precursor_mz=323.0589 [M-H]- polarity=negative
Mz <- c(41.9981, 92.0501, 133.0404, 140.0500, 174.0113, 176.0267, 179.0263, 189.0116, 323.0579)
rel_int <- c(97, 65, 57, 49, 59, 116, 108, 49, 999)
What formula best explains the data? C18H13ClN2O2. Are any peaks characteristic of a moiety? 41.9981 = cyanate. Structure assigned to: CPYPP. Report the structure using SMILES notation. O=C1NN(c2ccccc2)C(=O)C1=CC=Cc1ccccc1Cl. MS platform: Orbitrap ID-X. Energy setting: NCE 20/30/60 merged.
